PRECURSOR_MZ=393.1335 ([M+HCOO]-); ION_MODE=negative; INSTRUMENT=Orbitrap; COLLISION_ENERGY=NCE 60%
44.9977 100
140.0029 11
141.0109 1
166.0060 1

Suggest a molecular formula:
C17H21ClN4O2
Detected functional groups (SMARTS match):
amide, benzene ring, aryl chloride
Best-matching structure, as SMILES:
c12c(nnn1C)CCC(NC(=O)Cc1cccc(Cl)c1OCC)C2
